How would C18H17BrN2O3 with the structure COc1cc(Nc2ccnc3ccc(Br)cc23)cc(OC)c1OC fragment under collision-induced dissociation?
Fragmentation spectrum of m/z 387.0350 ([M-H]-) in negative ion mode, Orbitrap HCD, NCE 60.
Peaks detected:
284.9659 100
312.9606 99
78.9187 48
313.9688 35
356.9865 29
328.9916 14
150.9157 11
168.9256 9
59.0136 7
